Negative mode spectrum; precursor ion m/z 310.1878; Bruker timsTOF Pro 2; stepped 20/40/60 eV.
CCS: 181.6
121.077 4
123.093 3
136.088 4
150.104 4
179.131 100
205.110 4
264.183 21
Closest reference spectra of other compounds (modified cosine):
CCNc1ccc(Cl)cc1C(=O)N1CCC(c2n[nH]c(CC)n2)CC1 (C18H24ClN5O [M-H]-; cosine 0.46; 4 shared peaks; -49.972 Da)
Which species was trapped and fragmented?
[M+HCOO]-
Theoretical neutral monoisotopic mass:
265.1903
Which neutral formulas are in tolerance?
C13H23N5O (-2.5 ppm), C12H27NO5 (+2.5 ppm), C10H24FN5O2 (-6.8 ppm), C13H28FNOS (+7.7 ppm), C12H28ClN3O (-9.4 ppm); 6 CHNOPSFCl formulas within 10 ppm
Chemical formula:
C13H23N5O
Suggested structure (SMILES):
CC(C)NC(=O)NCCNc1ccnc(C(C)C)n1
What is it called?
3-(propan-2-yl)-1-(2-{[2-(propan-2-yl)pyrimidin-4-yl]amino}ethyl)urea
